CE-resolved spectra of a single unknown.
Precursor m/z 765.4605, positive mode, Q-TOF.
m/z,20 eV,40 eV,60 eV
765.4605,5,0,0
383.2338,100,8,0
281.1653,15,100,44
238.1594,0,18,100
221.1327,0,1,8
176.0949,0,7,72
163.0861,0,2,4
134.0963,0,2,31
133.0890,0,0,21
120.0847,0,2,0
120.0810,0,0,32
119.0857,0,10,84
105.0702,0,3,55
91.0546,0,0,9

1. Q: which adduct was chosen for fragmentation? [2M+H]+
2. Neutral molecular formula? C23H30N2O3
3. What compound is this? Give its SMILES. CCc1ccc(CNC(=O)NCc2ccc(COC3CCOCC3)cc2)cc1
